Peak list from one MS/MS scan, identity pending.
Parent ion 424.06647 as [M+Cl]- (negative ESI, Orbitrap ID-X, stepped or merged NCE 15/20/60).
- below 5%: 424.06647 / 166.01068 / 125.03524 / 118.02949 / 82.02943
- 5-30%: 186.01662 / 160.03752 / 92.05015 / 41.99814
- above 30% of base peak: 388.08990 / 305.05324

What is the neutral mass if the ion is [M+Cl]-? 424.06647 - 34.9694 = 389.0971 Da.
formula_candidates=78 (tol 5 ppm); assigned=C19H14F3N3O3; error=-4.3 ppm; rdbe=13
Product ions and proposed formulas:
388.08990 C19H13F3N3O3-, loss of hydrogen chloride (ClH)
160.03752 C7H5F3N-, loss of C12H9ClN2O3
92.05015 C6H6N-, loss of C13H8ClF3N2O3
41.99814 CNO-, loss of C18H14ClF3N2O2; cyanate
Give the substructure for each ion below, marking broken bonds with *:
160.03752 *Nc1cccc(C(F)(F)F)c1
Assigned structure Cc1cc(C(=O)Nc2cccc(C(=O)Nc3cccc(C(F)(F)F)c3)c2)on1; molecular formula C19H14F3N3O3.
